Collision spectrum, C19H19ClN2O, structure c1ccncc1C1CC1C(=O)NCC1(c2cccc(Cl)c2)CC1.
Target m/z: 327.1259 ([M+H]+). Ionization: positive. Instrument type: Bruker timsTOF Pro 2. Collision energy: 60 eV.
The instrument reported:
DOMINANT [over 30%]	118.0654 [C8H8N+]
INTERMEDIATE [5 to 30%]	91.0543 [C7H7+] 101.0388 [C8H5+] 102.0466 [C8H6+] 115.0544 [C9H7+] 117.0574 [C8H7N+] 125.0156 [C7H6Cl+] 128.0621 [C10H8+] 129.0700 [C10H9+] 130.0775 [C10H10+] 137.0157 [C8H6Cl+] 146.0604 [C9H8NO+]
MINOR [up to 5%]	93.0577 [C6H7N+] 127.0544 [C10H7+] 128.0495 [C9H6N+]
CCS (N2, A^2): 175.9
